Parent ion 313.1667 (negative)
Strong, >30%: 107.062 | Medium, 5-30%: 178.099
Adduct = [M-H]-
Neutral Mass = 314.1743
Formula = C17H22N4O2
Fragments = 178.099 C9H12N3O-, 107.062 C6H7N2-
Smiles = CCOc1ncccc1CNC(=O)C1CCc2nc(C)[nH]c2C1
Instrument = Orbitrap ID-X
Collision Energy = 60% (normalized)
